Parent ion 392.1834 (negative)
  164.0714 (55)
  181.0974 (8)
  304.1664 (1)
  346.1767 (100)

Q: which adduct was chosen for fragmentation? [M+HCOO]-. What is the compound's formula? C18H25N3O4. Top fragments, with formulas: 346.1767 C18H24N3O4-; 181.0974 C9H13N2O2-; 164.0714 C9H10NO2-. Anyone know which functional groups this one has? amide; methoxy; benzene ring; piperazine. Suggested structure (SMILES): N(CCC(=O)N1CCN(C(C)=O)CC1)C(=O)c1ccc(C)c(OC)c1. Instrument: Bruker timsTOF Pro 2. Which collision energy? 20 eV. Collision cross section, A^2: 194.7.
